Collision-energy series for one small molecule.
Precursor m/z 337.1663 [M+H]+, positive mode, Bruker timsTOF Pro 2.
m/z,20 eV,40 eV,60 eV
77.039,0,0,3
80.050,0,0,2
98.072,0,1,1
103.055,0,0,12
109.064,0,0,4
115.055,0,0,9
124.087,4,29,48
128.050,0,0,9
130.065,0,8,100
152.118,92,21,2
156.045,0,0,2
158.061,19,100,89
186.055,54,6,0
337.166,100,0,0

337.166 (C19H21N4O2+) is most intense at low collision energy but is overtaken by 130.065 (C9H8N+) at high collision energy.
formula: C19H20N4O2
name: N-(3-cyclobutyl-1-methyl-1H-pyrazol-5-yl)-2-(2-oxo-1,2-dihydroquinolin-3-yl)acetamide
smiles: Cn1nc(C2CCC2)cc1NC(=O)Cc1cc2ccccc2[nH]c1=O
